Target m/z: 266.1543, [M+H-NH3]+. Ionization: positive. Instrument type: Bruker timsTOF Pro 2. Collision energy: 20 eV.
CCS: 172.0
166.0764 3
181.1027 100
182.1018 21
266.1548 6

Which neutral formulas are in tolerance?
C10H24ClFN6 (+0.3 ppm), C18H22N2O (+1.3 ppm), C17H27ClO (-5.2 ppm); 15 CHNOPSFCl formulas within 10 ppm
Best-fit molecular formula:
C18H22N2O
Proposed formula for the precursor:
C18H20NO+
Compound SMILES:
Cc1cccc(-c2cccc(CNC(=O)C(C)(C)N)c2)c1
Identified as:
2-amino-2-methyl-N-({3'-methyl-[1,1'-biphenyl]-3-yl}methyl)propanamide
